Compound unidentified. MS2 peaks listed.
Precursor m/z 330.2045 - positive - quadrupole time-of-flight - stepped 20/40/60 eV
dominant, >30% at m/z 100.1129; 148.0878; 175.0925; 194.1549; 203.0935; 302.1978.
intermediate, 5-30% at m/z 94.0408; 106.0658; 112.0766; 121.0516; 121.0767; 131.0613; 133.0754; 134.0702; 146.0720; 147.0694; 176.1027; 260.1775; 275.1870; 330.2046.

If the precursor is [M+H]+, then M = 330.2045 - 1.0073 = 329.1972 Da.
Q: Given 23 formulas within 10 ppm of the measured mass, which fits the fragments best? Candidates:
C16H23N7O +2.5 ppm, 79%
C11H23F4N7 +6.4 ppm, 72%
C15H27N3O5 +6.5 ppm, 62%
Assigning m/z 112.0766 as C6H10NO+ works for C16H23N7O; the same peak has no subformula in C11H23F4N7.
We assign C16H23N7O, which fits the MS/MS peaks best (+2.5 ppm; RDBE = 9).
Key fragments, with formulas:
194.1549 C12H20NO+, loss of C4H4N6
133.0754 C8H9N2+, loss of C8H15N5O
112.0766 C6H10NO+, loss of C10H14N6
106.0658 C7H8N+, loss of C9H16N6O
100.1129 C6H14N+, loss of C10H10N6O
Assigned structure CC1CCCCN1C(=O)C1CCN(c2cncc3nnnn23)CC1; molecular formula C16H23N7O.
